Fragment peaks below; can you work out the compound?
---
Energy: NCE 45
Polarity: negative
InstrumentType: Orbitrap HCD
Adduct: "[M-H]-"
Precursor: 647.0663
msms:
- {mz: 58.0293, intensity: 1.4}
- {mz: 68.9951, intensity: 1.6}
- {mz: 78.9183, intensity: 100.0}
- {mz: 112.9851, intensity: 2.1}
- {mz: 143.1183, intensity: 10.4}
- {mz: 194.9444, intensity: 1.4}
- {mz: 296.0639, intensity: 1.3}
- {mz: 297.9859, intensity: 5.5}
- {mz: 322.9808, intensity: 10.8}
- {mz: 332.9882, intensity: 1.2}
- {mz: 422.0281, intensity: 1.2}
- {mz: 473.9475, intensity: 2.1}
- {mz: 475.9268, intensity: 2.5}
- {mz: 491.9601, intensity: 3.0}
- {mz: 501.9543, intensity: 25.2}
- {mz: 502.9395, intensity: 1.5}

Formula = C31H30Br2N4O2
Smiles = CCN(CC)CCC(=O)N1N=C(c2c(-c3ccccc3)c3cc(Br)ccc3[nH]c2=O)CC1c1ccc(Br)cc1
